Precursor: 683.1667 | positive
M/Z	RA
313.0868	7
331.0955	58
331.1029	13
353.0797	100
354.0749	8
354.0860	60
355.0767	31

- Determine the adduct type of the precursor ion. [2M+Na]+
- Identify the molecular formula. C13H18N2O6S
- Which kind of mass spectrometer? Bruker timsTOF Pro 2
- Which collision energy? 20 eV
- CCS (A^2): 226.7
